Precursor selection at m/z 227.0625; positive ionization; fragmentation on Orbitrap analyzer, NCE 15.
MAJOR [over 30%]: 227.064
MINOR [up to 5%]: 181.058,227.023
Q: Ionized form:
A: [M+H]+
Q: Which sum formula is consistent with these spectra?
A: C10H8F2N2O2
Q: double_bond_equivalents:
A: 7
Q: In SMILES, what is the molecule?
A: n1(C)c(C(F)(F)C(=O)O)nc2ccccc21
